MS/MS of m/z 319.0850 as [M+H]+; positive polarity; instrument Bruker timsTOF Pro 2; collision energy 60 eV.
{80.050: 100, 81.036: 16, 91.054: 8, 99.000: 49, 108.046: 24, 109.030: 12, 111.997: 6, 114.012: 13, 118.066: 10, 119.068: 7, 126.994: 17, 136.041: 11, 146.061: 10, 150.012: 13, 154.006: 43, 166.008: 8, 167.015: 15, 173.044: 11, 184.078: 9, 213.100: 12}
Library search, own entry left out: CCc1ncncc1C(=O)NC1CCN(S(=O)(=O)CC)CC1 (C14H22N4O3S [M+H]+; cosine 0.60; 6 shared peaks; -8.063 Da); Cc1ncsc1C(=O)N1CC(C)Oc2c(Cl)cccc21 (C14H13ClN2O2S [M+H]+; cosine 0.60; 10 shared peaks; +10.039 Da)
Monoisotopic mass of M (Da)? 318.0771
Formulas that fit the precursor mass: C16H15ClN2O3 (+1.9 ppm), C9H12ClFN8O2 (+6.7 ppm), C15H12F2N4S (+8.3 ppm); 75 CHNOPSFCl formulas within 10 ppm
Assigned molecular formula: C16H15ClN2O3
Precursor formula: C16H16ClN2O3+
Give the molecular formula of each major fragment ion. 154.006 C7H5ClNO+, 150.012 C8H5ClN+, 136.041 C7H6NO2+, 126.994 C6H4ClO+, 114.012 C5H5ClN+, 108.046 C6H6NO+, 99.000 C5H4Cl+, 80.050 C5H6N+
SMILES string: CC1CN(C(=O)c2ocnc2C2CC2)c2cccc(Cl)c2O1
